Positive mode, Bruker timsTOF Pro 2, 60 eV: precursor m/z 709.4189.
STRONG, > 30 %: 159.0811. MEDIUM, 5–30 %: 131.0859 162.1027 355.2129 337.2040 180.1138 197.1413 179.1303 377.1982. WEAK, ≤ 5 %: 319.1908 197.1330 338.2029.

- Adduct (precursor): [2M+H]+
- State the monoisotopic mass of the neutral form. 354.2056
- Molecular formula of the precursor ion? C40H53N8O4+
- Major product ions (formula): 162.1027 C9H12N3+; 159.0811 C11H11O+; 131.0859 C10H11+
- Peak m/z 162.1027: C9H12N3+
- Write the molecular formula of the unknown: C20H26N4O2
- What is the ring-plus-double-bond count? 10
- Groups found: amide; alcohol; benzene ring
- Give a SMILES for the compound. Cc1ccc(C2CC2)c(C(=O)NCC2CC(c3nncn3C)CC2O)c1
- What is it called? 2-cyclopropyl-N-{[(1R,2R,4S)-2-hydroxy-4-(4-methyl-4H-1,2,4-triazol-3-yl)cyclopentyl]methyl}-5-methylbenzamide
